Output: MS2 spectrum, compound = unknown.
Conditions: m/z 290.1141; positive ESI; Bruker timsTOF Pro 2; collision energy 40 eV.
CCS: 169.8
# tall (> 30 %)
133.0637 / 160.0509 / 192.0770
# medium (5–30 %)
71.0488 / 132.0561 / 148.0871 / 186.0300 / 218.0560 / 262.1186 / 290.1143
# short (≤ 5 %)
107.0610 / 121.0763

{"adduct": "[M+H]+", "precursor_ion": "C14H16N3O4+", "formula": "C14H15N3O4", "rdbe": "9", "smiles": "COC(=O)c1cnn2ccc(NC(=O)C3CCCO3)cc12", "name": "methyl 5-[(2R)-oxolane-2-amido]pyrazolo[1,5-a]pyridine-3-carboxylate"}
